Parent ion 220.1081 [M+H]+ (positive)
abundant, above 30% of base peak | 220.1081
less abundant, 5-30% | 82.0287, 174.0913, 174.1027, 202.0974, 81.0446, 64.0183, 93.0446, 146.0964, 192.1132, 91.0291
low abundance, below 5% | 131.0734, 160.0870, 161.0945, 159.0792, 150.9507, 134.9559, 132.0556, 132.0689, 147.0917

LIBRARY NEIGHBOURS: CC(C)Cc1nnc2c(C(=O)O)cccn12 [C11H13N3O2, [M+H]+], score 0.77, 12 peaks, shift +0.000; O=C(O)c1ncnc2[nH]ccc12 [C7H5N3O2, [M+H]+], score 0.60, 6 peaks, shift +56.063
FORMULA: C11H13N3O2
SMILES: Cc1ccc(C)n1-c1c(C(=O)O)cnn1C
INSTRUMENT: Orbitrap ID-X
COLLISION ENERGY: NCE 20/45/60 merged
